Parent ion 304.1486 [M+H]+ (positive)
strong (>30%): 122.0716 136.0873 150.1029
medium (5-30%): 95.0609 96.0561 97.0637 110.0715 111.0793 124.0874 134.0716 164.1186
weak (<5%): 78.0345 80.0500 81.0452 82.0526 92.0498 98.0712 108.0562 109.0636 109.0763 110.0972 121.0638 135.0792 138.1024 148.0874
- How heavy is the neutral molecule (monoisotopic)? 303.1405
- What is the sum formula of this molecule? C16H21N3OS
- Structure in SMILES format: COc1ccccc1SCc1nnc2n1CCCCCC2
- Instrument: Bruker timsTOF Pro 2
- Which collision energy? 60 eV
- CCS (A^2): 168.8
